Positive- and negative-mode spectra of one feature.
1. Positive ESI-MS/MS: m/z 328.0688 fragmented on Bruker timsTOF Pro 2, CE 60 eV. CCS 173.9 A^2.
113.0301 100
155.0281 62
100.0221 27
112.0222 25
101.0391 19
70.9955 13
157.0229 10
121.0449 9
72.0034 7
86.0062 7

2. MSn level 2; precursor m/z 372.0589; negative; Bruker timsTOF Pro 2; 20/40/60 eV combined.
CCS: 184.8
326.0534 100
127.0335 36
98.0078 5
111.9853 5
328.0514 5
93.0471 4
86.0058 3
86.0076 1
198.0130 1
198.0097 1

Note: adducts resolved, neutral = 327.0615 from 328.0688 as [M+H]+, 327.0607 from 372.0589 as [M+HCOO]-.
{"formula": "C14H15ClFN3OS", "fragments": "from the [M+HCOO]- precursor, 326.0534 C14H14ClFN3OS-, 127.0335 C5H7N2S-", "smiles": "Cc1ncc(CNC(=O)NC(C)c2ccc(F)cc2Cl)s1"}
